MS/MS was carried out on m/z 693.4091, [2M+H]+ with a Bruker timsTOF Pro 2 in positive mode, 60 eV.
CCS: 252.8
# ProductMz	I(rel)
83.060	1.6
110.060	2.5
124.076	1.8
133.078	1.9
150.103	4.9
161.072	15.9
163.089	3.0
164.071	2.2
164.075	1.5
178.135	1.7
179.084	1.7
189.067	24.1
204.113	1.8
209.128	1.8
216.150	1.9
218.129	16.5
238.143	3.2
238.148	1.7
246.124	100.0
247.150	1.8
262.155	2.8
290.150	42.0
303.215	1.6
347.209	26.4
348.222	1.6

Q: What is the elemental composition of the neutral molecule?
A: C18H26N4O3
Q: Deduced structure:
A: Cn1ccnc1C1C(C(=O)N2CCCCCO2)CCC(=O)N1C1CC1
Q: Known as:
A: (5S,6S)-1-cyclopropyl-6-(1-methyl-1H-imidazol-2-yl)-5-(1,2-oxazepane-2-carbonyl)piperidin-2-one
